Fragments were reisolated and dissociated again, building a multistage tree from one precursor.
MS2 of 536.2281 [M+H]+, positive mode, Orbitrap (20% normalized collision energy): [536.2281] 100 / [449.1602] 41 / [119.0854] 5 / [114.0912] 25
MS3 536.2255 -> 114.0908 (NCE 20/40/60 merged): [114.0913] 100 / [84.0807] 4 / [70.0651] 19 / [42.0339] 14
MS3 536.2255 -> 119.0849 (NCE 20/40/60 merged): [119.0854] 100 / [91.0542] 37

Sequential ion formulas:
C29H29F3N5O2+ -(C23H17F3N4O)-> C6H12NO+
formula	C29H28F3N5O2
name	AMG-47a
smiles	Cc1ccc(C(=O)Nc2cccc(C(F)(F)F)c2)cc1-c1ccc2nc(NCCN3CCOCC3)ncc2c1
